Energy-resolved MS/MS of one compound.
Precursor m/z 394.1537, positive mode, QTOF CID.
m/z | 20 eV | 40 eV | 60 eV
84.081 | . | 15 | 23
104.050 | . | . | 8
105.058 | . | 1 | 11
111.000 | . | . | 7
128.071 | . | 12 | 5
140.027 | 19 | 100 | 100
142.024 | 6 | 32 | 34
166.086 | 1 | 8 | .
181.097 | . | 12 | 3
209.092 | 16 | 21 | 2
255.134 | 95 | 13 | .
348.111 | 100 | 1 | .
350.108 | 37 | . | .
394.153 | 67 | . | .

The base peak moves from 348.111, C17H19ClN3O3+, at the lowest energy to 140.027, C7H7ClN+, at the highest.
{"adduct": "[M+H]+", "fragments": "348.111 C17H19ClN3O3+; 255.134 C12H19N2O4+; 209.092 C10H13N2O3+; 181.097 C9H13N2O2+; 140.027 C7H7ClN+; 128.071 C6H10NO2+; 105.058 C7H7N+; 84.081 C5H10N+", "formula": "C19H24ClN3O4", "smiles": "CCOC(=O)NC1CCCN(C(=O)C2CC(=O)N(c3ccc(Cl)cc3)C2)C1"}
